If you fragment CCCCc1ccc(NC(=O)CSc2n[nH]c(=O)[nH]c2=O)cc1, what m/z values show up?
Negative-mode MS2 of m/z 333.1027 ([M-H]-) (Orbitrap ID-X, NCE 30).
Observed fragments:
| mz | RelativeIntensity |
| ----- | ----- |
| 41.998 | 0.57 |
| 57.975 | 0.28 |
| 58.995 | 0.15 |
| 86.990 | 0.54 |
| 96.008 | 0.09 |
| 114.997 | 0.10 |
| 140.976 | 0.57 |
| 142.979 | 0.27 |
| 143.987 | 0.09 |
| 158.002 | 0.11 |
| 173.108 | 0.08 |
| 183.981 | 0.98 |
| 186.092 | 0.07 |
| 220.079 | 0.31 |
| 228.102 | 0.16 |
| 243.114 | 0.08 |
| 259.119 | 0.50 |
| 289.112 | 0.32 |
| 290.096 | 0.09 |
| 333.102 | 1.00 |
